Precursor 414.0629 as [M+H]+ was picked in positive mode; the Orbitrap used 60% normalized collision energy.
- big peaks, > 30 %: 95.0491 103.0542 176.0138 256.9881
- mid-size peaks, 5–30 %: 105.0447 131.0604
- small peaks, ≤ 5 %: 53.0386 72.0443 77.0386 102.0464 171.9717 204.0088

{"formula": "C18H13Cl2N7O", "name": "rel-1-(2,4-dichlorophenyl)-N-[(R)-phenyl(1H-1,2,3,4-tetrazol-5-yl)methyl]-1H-pyrazole-3-carboxamide", "smiles": "c1cccc(C(NC(=O)c2ccn(-c3ccc(Cl)cc3Cl)n2)c2nn[nH]n2)c1"}
